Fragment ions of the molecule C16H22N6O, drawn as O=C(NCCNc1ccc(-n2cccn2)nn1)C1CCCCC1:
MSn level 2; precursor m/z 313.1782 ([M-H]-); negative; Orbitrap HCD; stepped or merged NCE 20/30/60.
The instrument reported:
Peak m/z: 41.998,50.003,64.018,65.014,67.029,109.051,119.035,126.091,133.051,160.062,186.077,203.103,313.176
Rel. Int.: 0.09,0.07,0.02,0.03,0.20,0.10,0.04,0.23,0.02,1.00,0.05,0.39,0.92
ann: CNO-,C3N-,C4H2N-,C3HN2-,C3H3N2-,-,-,C7H12NO-,C6H5N4-,C7H6N5-,C9H8N5-,C9H11N6-,C16H21N6O-
